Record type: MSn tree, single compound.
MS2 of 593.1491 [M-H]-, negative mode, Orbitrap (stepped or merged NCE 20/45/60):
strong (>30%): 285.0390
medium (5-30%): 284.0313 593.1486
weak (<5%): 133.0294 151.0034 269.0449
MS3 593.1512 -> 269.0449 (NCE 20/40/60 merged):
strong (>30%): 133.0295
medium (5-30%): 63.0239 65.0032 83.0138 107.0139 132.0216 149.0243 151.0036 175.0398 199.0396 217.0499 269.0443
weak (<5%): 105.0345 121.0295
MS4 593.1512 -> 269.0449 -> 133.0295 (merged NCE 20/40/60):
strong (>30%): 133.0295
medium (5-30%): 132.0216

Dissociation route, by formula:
C27H29O15- -(C12H20O10)-> C15H9O5- -(C7H4O3)-> C8H5O2-
formula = C27H30O15
np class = Shikimates and Phenylpropanoids > Flavonoids > Flavones
name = Luteolin 7-rutinoside
smiles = CC1OC(OCC2OC(Oc3cc(O)c4c(=O)cc(-c5ccc(O)c(O)c5)oc4c3)C(O)C(O)C2O)C(O)C(O)C1O
reported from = Mentha x piperita, Cynara cardunculus, Trachycarpus wagnerianus and 7 more
